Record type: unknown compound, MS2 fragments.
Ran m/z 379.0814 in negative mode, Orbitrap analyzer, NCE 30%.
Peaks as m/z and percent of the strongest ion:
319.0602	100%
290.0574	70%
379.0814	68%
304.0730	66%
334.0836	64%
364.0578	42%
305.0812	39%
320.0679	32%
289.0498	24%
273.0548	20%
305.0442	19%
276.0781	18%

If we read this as [M-H]-, the neutral should be 379.0814 + 1.0073 = 380.0887 Da.
87 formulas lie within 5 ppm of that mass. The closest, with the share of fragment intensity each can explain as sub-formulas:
C11H14F2N6O7 -1.4 ppm, 100%
C13H17F5O7 -2.0 ppm, 100%
C21H16O7 -2.4 ppm, 100%
Candidate C21H16O7 preferred (-2.4 ppm, RDBE 14); candidates such as C13H17F5O7 achieve the same coverage only with more heteroatom kinds.
Fragments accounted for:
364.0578 C20H12O7-, loss of a methyl radical (CH3)
334.0836 C20H14O5-, loss of CHO2
320.0679 C19H12O5-, loss of C2H3O2
319.0602 C19H11O5-, loss of C2H4O2
305.0812 C19H13O4-, loss of C2H2O3
304.0730 C19H12O4-, loss of C2H3O3
290.0574 C18H10O4-, loss of C3H5O3
Q: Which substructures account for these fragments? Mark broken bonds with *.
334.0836 *c1ccc(-c2c3c(c(O)c4cc(OC)c(OC)cc24)COC3=O)cc1*
319.0602 *c1cc2c(O)c3c(c(-c4ccc5c(c4)OCO5)c2cc1*)C(=O)OC3
Record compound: Diphyllin [C21H16O7] COc1cc2c(O)c3c(c(-c4ccc5c(c4)OCO5)c2cc1OC)C(=O)OC3
Biosynthetic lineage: Shikimates and Phenylpropanoids > Lignans > Arylnaphthalene and aryltetralin lignans
Found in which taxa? Cleistanthus collinus, Justicia procumbens and 17 more
